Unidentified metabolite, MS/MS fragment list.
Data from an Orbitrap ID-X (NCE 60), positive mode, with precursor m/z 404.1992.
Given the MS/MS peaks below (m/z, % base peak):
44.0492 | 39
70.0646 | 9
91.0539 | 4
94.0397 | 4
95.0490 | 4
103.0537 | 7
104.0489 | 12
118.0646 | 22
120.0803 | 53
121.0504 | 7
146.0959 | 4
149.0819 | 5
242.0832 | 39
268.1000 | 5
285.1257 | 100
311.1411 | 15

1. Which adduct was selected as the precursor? [M+H]+
2. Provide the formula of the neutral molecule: C22H22FN7
3. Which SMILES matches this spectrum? Cn1ncc2c(N3CCN(c4ccccc4)CC3)nc(Nc3cccc(F)c3)nc21
